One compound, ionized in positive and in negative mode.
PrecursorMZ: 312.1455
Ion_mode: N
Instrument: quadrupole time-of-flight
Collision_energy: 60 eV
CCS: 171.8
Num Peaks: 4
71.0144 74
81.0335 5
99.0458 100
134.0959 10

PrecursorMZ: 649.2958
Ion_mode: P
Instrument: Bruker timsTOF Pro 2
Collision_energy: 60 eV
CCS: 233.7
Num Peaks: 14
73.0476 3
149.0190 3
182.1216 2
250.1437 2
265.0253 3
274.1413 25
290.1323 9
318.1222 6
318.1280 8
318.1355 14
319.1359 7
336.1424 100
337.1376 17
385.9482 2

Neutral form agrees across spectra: 313.1528 from 312.1455 as [M-H]-, 313.1533 from 649.2958 as [2M+Na]+.
Top-ranked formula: C15H23NO6
Major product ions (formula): from the [2M+Na]+ precursor, 336.1424 C15H23NNaO6+; 274.1413 C14H21NNaO3+
Inferred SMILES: O=C(OC1CCOC1)N1CCCC(O)(C2(C(=O)O)CCC2)C1
